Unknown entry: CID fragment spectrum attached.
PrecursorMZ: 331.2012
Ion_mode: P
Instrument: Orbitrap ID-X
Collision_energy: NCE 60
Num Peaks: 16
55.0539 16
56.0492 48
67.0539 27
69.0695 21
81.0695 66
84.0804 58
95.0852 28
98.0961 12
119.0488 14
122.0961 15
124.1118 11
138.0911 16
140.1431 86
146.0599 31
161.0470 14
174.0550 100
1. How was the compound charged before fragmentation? [M+H]+
2. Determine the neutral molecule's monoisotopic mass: 330.1943
3. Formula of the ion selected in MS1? C19H27N2O3+
4. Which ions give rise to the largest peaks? 174.0550 C10H8NO2+, 146.0599 C9H8NO+, 140.1431 C9H18N+, 95.0852 C7H11+, 84.0804 C5H10N+, 81.0695 C6H9+, 67.0539 C5H7+, 56.0492 C3H6N+
5. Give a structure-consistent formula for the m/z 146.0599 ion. C9H8NO+
6. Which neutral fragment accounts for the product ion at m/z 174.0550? C9H19NO
7. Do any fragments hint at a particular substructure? 84.0804 = tetrahydropyridinium (piperidine type)
8. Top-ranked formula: C19H26N2O3
9. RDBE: 8
10. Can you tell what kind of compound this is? Indolecarboxylic acids and derivatives
11. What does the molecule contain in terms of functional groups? amide, alcohol, methoxy, benzene ring, indole, piperidine
12. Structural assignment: COc1ccc2[nH]c(C(=O)N3CCC(CC(C)(C)O)CC3)cc2c1
